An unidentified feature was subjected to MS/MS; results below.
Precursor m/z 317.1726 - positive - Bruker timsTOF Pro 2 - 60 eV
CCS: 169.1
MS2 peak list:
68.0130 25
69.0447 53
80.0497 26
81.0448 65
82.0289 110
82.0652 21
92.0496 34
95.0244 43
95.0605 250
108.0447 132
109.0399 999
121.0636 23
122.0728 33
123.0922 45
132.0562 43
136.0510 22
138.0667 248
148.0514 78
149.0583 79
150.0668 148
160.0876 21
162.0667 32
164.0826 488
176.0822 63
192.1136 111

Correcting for [M+H]+, the parent compound comes out at 317.1726 - 1.0073 = 316.1653 Da.
Mass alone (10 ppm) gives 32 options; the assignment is C15H20N6O2, error +1.7 ppm, RDBE 9.
Interpretation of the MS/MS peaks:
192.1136 C10H14N3O+, loss of C5H7N3O
176.0822 C9H10N3O+, loss of C6H11N3O
164.0826 C8H10N3O+, loss of C7H11N3O
150.0668 C7H8N3O+, loss of C8H13N3O
148.0514 C7H6N3O+, loss of C8H15N3O
138.0667 C6H8N3O+, loss of C9H13N3O
109.0399 C5H5N2O+, loss of C10H16N4O
95.0605 C5H7N2+, loss of C10H14N4O2
81.0448 C4H5N2+, loss of C11H16N4O2
Interpreted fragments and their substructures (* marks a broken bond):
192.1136 *C1CCCN(c2nccc(OC)n2)C1
109.0399 *c1nccc(OC)n1
81.0448 *c1ccnc(*)n1
Structure: CNC(=O)c1ccn(C2CCCN(c3nccc(OC)n3)C2)n1 (C15H20N6O2).
